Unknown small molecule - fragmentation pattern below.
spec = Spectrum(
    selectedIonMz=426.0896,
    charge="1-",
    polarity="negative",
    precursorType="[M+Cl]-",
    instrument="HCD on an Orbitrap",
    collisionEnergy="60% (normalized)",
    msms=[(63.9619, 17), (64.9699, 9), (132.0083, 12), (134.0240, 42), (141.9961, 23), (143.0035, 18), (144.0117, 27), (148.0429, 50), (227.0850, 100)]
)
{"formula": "C18H21N3O5S", "smiles": "Cn1cc(S(=O)(=O)N2CCCCC2)cc1C(=O)Nc1ccc2c(c1)OCO2"}
